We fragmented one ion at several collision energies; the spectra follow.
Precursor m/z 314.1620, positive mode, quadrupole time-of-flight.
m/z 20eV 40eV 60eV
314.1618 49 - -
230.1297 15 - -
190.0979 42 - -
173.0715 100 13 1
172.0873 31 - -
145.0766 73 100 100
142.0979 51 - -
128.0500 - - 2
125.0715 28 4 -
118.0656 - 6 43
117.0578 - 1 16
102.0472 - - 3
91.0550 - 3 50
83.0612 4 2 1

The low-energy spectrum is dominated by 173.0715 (C10H9N2O+), the high-energy spectrum by 145.0766 (C9H9N2+).
Question: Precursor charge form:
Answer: [M+H]+
Question: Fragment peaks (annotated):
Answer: 230.1297 C13H16N3O+; 190.0979 C10H12N3O+; 173.0715 C10H9N2O+; 172.0873 C10H10N3+; 145.0766 C9H9N2+; 142.0979 C6H12N3O+; 125.0715 C6H9N2O+
Question: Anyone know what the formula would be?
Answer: C16H19N5O2
Question: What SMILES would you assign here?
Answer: C(C)(C)(NC(=O)Cc1nn(C)c2ccccc12)c1noc(C)n1
